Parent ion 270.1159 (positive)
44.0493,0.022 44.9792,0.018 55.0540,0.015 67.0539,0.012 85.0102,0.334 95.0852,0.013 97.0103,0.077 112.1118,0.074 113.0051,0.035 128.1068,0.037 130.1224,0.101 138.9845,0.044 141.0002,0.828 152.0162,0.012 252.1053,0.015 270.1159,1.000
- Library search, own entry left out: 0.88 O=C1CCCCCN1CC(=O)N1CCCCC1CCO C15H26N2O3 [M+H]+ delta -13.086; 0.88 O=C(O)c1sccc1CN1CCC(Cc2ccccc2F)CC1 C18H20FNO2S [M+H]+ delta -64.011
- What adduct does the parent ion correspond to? [M+H]+
- Exact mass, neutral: 269.1086
- What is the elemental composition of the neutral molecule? C13H19NO3S
- Interpreted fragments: 141.0002 C6H5O2S+, 138.9845 C6H3O2S+, 130.1224 C7H16NO+, 128.1068 C7H14NO+, 113.0051 C5H5OS+, 112.1118 C7H14N+, 97.0103 C5H5S+, 85.0102 C4H5S+
- Enter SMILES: O=C(O)c1sccc1CN1CCCCCC1CO
- Instrument: Orbitrap ID-X
- CE: merged NCE 20/45/60
